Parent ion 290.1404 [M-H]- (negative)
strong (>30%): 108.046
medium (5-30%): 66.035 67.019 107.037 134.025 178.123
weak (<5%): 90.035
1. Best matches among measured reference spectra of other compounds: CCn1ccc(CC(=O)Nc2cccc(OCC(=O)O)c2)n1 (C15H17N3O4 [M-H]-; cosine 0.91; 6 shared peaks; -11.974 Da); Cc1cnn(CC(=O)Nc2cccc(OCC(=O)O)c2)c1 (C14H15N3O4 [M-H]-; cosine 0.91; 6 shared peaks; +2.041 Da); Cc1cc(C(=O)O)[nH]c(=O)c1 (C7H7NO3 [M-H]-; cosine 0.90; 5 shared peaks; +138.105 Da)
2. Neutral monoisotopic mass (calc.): 291.1471
3. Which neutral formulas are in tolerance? C13H22FNO5 (-1.8 ppm), C16H21NO4 (+2.1 ppm), C17H22FNS (+6.8 ppm); 17 CHNOPSFCl formulas within 10 ppm
4. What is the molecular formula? C16H21NO4
5. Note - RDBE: 7
6. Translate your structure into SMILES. O=C(CCC1CCCCC1)Nc1ccc(C(=O)O)c(O)c1
7. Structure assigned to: 4-(3-cyclohexylpropanamido)-2-hydroxybenzoic acid
8. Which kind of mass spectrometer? Bruker timsTOF Pro 2
9. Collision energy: 60 eV
10. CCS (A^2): 174.0
